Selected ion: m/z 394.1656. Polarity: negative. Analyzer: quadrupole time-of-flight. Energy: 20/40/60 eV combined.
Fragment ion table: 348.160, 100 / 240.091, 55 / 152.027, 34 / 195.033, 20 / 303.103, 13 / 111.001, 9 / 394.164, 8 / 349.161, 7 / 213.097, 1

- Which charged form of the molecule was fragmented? [M+HCOO]-
- Formulas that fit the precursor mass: C12H21F2N7O3 (0.0 ppm), C17H24ClN5O (+1.3 ppm), C16H24N5O2P (+1.8 ppm), C18H27N3S2 (+7.9 ppm); 47 CHNOPSFCl formulas within 10 ppm
- Which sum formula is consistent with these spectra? C17H24ClN5O
- Give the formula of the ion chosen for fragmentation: C18H25ClN5O3-
- In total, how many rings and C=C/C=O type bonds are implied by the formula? 8
- Groups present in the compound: tertiary amine, urea, benzene ring, pyrazole, aryl chloride
- Candidate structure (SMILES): CN(C)CC(NC(=O)NCCc1ccnn1C)c1ccc(Cl)cc1
